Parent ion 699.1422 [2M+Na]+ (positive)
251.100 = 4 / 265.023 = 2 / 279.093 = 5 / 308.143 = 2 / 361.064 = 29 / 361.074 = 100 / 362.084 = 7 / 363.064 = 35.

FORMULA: C15H18N2O3S2
SMILES: c1sc(C(C)(C)NC(=O)c2cccc(S(C)(=O)=O)c2)nc1C
INSTRUMENT: Bruker timsTOF Pro 2
COLLISION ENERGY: 60 eV
CCS: 235.9
